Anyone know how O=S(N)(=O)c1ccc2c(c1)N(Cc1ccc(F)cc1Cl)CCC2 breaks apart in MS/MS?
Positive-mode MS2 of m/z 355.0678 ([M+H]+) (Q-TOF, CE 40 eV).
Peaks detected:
S above 30% of base peak at m/z 143.006 [C7H5ClF+].
M 5-30% at m/z 211.055	212.065.
CCS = 175.1
